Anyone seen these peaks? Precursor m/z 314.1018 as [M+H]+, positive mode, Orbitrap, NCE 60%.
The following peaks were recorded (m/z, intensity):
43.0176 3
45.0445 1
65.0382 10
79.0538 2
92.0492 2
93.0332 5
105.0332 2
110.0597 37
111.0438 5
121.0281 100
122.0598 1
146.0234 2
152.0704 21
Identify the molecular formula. C17H15NO5
Any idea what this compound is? Benorilate
In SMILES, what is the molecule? CC(=O)Nc1ccc(OC(=O)c2ccccc2OC(C)=O)cc1
